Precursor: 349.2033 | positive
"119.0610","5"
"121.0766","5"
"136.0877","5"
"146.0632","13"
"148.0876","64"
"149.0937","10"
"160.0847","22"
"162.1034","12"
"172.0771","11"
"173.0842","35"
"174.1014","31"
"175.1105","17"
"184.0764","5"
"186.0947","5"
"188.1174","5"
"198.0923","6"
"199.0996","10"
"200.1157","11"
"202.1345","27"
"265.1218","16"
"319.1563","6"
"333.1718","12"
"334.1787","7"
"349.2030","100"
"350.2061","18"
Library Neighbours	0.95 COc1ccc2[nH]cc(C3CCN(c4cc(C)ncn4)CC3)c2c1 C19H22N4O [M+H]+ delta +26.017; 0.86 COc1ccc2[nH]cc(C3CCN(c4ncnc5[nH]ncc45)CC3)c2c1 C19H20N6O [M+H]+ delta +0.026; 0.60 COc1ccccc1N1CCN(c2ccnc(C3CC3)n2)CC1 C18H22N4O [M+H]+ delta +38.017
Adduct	[M+H]+
Formula	C21H24N4O
Smiles	COc1ccc2[nH]cc(C3CCN(c4ccnc(C5CC5)n4)CC3)c2c1
Instrument	Bruker timsTOF Pro 2
Collision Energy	40 eV
